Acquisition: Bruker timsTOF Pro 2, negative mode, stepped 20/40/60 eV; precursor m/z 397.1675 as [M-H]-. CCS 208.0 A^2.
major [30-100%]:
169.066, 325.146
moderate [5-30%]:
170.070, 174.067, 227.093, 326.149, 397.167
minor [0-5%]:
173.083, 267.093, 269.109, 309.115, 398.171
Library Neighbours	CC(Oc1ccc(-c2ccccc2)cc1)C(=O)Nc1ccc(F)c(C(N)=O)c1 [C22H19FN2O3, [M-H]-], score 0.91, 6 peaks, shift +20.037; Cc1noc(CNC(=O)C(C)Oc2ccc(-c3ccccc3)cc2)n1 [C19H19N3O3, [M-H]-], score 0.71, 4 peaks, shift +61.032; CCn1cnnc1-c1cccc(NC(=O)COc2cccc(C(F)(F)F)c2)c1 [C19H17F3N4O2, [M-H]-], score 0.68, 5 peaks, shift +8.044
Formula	C24H22N4O2
Fragments	325.146 C21H17N4-, 227.093 C12H11N4O-, 169.066 C12H9O-
Groups	amide; benzene ring
Smiles	C(=O)(Nc1cccc(-c2nncn2C)c1)C(C)Oc1ccc(-c2ccccc2)cc1
